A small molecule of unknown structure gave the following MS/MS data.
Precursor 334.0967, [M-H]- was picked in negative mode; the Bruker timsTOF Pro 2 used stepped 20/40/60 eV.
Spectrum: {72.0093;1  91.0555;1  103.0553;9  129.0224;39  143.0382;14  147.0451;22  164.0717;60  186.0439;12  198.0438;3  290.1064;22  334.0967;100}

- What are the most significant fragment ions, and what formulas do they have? 290.1064 C15H17ClN3O-; 164.0717 C9H10NO2-; 147.0451 C9H7O2-; 143.0382 C6H8ClN2-; 129.0224 C5H6ClN2-
- State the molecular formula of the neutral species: C16H18ClN3O3
- SMILES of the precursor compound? Cc1nn(CC(=O)NC(Cc2ccccc2)C(=O)O)c(C)c1Cl
- Name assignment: (2R)-2-[2-(4-chloro-3,5-dimethyl-1H-pyrazol-1-yl)acetamido]-3-phenylpropanoic acid
